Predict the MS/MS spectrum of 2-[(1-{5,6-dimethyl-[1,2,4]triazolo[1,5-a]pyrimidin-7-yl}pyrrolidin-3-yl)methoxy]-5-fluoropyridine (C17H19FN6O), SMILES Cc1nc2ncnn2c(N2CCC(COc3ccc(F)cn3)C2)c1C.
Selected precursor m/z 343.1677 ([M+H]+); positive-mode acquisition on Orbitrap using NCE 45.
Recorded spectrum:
65.0384 23 C5H5+
67.0540 379 C5H7+
109.0507 68
114.0347 179 C5H5FNO+
122.0711 21
146.0961 36 C10H12N+
149.0818 26 C7H9N4+
162.0771 32 C7H8N5+
164.0929 120 C7H10N5+
176.0929 999 C8H10N5+
180.0817 583 C10H11FNO+
202.1085 55 C10H12N5+
203.1291 22
213.1135 29 C12H13N4+
230.1401 778 C12H16N5+
343.1672 167 C17H20FN6O+
